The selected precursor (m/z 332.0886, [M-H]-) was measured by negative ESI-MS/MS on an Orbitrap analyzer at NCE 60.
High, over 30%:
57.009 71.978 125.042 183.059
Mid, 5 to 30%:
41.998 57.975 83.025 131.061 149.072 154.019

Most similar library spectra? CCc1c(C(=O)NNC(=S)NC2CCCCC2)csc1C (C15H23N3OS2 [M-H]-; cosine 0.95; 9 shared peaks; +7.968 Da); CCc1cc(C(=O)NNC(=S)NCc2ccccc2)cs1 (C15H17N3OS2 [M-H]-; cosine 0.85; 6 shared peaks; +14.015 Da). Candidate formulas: C16H13F6N (+2.0 ppm), C16H19N3OS2 (-3.2 ppm), C10H24ClN3O3S2 (+3.3 ppm), C9H21Cl2N5O4 (-3.6 ppm), C8H12F5N7O2 (-4.2 ppm); 33 CHNOPSFCl formulas within 5 ppm. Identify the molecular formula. C16H19N3OS2. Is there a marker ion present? 41.998 = cyanate. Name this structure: N-benzyl-2-[(4-ethyl-5-methyl-3-thienyl)carbonyl]hydrazinecarbothioamide. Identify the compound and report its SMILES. CCc1c(C(=O)NNC(=S)NCc2ccccc2)csc1C.
